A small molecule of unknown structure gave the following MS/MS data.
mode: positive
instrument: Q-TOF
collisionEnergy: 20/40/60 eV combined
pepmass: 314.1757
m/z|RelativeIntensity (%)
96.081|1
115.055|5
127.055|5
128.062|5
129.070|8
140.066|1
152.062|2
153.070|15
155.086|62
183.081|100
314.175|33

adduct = [M+H]+
formula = C19H23NO3
groups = amide; alcohol; benzene ring; piperidine
smiles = Cc1ccc2c(C(=O)N3CCC(O)(CO)CC3)c(C)ccc2c1
